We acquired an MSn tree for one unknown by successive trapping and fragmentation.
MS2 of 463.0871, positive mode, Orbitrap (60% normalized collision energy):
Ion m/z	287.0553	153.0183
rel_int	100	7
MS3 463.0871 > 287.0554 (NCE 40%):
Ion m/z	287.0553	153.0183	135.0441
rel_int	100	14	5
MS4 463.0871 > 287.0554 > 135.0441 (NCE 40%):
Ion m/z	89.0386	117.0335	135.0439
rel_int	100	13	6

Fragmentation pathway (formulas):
C21H19O12+ -(C6H8O6)-> C15H11O6+ -(C7H4O4)-> C8H7O2+
Q: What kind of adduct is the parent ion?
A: [M+H]+
Q: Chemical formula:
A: C21H18O12
Q: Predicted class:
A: Flavonoid glycosides
Q: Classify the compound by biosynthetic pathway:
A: Shikimates and Phenylpropanoids; Flavonoids
Q: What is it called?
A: Luteolin 3'-o-glucuronide
Q: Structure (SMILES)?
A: O=C(O)C1OC(Oc2cc(-c3cc(=O)c4c(O)cc(O)cc4o3)ccc2O)C(O)C(O)C1O
